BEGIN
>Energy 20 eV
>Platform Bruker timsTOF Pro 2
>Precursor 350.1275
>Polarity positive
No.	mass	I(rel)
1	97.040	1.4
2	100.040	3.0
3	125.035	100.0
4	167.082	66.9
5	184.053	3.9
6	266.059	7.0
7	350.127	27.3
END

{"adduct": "[M+H]+", "candidate_formulas": "C14H21ClFN3O4 (-0.7 ppm), C17H20ClN3O3 (+2.6 ppm), C12H25F2NO4S2 (+2.6 ppm), C13H16FN9S (-8.9 ppm), C15H19F4N3S (-9.6 ppm); 81 CHNOPSFCl formulas within 10 ppm", "formula": "C17H20ClN3O3", "fragments": "184.053 C9H11ClNO+; 167.082 C8H11N2O2+; 125.035 C5H5N2O2+", "smiles": "CC1CN(C(=O)CCc2nc(C(C)C)no2)c2cccc(Cl)c2O1", "name": "1-(8-chloro-2-methyl-3,4-dihydro-2H-1,4-benzoxazin-4-yl)-3-[3-(propan-2-yl)-1,2,4-oxadiazol-5-yl]propan-1-one"}
